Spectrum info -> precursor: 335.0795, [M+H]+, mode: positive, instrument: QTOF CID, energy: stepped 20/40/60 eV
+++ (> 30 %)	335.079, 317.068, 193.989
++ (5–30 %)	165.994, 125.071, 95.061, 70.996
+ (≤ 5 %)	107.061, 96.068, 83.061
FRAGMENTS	317.068 C12H12F3N4OS+, 193.989 C6H3F3NOS+, 165.994 C5H3F3NS+
FORMULA	C12H13F3N4O2S
RDBE	7
SMILES	Cc1nc(C(F)(F)F)sc1C(=O)NC(CO)c1ccnn1C
